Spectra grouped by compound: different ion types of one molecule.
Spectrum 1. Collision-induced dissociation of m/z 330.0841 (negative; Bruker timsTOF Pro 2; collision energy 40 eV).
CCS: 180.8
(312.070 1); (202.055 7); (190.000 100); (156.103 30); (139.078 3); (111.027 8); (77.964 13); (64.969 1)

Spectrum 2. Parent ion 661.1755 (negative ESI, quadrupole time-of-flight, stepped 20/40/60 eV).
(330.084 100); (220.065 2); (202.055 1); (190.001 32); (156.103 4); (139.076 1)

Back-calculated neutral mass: 331.0914 from 330.0841 as [M-H]-; 331.0914 from 661.1755 as [2M-H]-.
- Identify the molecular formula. C14H21NO4S2
- Assign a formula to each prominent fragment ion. from the [2M-H]- precursor, 330.084 C14H20NO4S2-; 190.001 C6H8NO2S2-; 156.103 C8H14NO2-
- Structure, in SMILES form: Cc1cc(S(=O)(=O)NCC2CCC(C(=O)O)CC2)sc1C
